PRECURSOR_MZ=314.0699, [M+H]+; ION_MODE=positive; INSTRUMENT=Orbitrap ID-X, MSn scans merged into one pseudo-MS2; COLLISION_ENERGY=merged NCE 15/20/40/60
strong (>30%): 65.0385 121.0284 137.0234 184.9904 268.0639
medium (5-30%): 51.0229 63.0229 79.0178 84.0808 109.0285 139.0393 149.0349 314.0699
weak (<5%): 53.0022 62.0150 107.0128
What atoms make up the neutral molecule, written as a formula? C13H15NO6S. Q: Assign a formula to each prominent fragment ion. 184.9904 C7H5O4S+; 121.0284 C7H5O2+; 65.0385 C5H5+. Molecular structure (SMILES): CC1CCC(C(=O)O)N1S(=O)(=O)c1ccc2c(c1)OCO2.
